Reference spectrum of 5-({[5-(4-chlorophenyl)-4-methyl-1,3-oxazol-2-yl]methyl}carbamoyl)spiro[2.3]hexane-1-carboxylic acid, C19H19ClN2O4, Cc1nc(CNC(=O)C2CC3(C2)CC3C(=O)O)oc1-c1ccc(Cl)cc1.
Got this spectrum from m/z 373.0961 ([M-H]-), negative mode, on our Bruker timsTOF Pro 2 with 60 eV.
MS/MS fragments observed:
135.9968 Th, 100 | 192.0208 Th, 8 | 111.0006 Th, 7
CCS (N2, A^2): 190.5
